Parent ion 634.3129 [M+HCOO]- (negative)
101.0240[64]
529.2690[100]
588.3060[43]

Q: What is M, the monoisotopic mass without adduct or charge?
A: 589.3152
Q: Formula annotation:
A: C34H43N3O6
Q: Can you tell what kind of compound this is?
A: Indoles
Q: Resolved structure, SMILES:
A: CC(=O)NC1CC(=O)C23C(=O)NC(Cc4c[nH]c5ccccc45)C2C(C)=C(C)C(O)C3C=CCC(C)C=C(C)C(O)C1O
Q: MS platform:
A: Orbitrap ID-X
Q: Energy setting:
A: NCE 15%
